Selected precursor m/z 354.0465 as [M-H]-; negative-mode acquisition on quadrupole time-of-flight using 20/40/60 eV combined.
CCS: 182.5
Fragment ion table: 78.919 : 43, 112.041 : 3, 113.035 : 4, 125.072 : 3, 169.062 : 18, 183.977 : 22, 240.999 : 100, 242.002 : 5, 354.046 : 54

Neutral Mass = 355.0532
Precursor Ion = C14H17BrN3O3-
Fragments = 240.999 C9H10BrN2O-; 183.977 C7H7BrN-; 78.919 Br-
Diagnostic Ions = 78.919 = bromide
Formula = C14H18BrN3O3
Rdbe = 7
Groups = amide; benzene ring; aryl bromide
Smiles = CCC(=O)NCC(=O)NCC(=O)Nc1ccc(Br)c(C)c1
